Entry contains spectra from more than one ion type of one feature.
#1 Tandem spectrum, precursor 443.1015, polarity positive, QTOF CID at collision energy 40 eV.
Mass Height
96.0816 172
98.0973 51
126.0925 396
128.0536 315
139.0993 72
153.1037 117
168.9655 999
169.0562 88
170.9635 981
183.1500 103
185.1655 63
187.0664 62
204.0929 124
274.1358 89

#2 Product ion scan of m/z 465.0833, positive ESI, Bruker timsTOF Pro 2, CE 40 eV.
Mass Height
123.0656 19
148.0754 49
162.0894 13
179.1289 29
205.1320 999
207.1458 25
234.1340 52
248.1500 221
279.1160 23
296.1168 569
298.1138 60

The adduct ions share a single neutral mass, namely 442.0942 from 443.1015 as [M+H]+, 442.0941 from 465.0833 as [M+Na]+.
Formula: C19H27BrN2O3S
Fragments: from the [M+Na]+ precursor, 296.1168 C12H21N2NaO3S+; 205.1320 C10H18N2NaO+; 148.0754 C9H10NO+
Smiles: CC(C)C(=O)NCC1CCCN(C(=O)CS(=O)Cc2ccc(Br)cc2)C1
